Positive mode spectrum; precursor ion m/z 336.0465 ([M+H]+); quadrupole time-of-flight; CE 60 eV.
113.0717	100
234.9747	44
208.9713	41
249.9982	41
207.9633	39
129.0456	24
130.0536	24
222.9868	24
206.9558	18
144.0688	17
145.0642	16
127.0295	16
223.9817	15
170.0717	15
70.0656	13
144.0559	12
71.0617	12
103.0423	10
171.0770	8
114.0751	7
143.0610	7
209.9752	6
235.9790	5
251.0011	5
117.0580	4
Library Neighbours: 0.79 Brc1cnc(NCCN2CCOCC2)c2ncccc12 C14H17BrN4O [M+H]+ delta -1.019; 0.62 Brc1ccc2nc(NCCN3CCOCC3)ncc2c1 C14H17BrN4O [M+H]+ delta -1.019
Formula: C13H14BrN5O
Smiles: O=C1NCCN1CCNc1ncc(Br)c2cccnc12
